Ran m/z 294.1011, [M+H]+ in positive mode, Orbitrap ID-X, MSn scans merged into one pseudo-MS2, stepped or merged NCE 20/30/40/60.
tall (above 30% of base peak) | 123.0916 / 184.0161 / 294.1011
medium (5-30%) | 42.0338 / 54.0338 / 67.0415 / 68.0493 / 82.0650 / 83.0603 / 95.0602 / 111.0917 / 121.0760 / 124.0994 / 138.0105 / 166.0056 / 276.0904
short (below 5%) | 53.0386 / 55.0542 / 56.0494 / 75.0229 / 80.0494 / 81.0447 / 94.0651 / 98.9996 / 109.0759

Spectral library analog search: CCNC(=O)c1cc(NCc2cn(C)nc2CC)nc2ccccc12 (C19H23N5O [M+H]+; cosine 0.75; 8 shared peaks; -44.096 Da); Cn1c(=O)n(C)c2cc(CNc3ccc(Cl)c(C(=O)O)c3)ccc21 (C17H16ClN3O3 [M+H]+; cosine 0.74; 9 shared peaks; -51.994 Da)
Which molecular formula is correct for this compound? C14H16ClN3O2
Peak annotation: 276.0904 C14H15ClN3O+; 184.0161 C8H7ClNO2+; 123.0916 C7H11N2+; 121.0760 C7H9N2+; 111.0917 C6H11N2+
Double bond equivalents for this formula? 8
What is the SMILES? C(C)c1nn(C)cc1CNc1ccc(Cl)c(C(=O)O)c1
